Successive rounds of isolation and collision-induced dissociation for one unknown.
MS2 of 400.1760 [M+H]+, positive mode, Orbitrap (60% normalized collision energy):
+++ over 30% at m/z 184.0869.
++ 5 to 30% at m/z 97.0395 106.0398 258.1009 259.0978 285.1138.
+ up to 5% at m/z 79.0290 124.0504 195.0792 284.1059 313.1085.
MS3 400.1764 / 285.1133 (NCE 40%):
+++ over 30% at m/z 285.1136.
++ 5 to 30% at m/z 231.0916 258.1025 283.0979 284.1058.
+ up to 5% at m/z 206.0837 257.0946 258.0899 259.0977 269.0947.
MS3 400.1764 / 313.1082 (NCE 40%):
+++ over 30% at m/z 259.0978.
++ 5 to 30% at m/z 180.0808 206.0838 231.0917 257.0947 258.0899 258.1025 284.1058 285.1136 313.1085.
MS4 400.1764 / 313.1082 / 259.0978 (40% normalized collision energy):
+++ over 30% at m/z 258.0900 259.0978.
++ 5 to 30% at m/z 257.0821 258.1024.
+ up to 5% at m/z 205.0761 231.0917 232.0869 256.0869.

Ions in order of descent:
C23H22N5O2+, minus C5H9NO2 gives C18H13N4+
C23H22N5O2+, minus C4H9NO gives C19H13N4O+
{"formula": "C23H21N5O2", "smiles": "O=C(c1cccc(Nc2c(-c3ccccc3)nc3cnccn23)c1)N1CCOCC1", "name": "N-[3-(MORPHOLINE-4-CARBONYL)PHENYL]-2-PHENYLIMIDAZO[1,2-A]PYRAZIN-3-AMINE"}
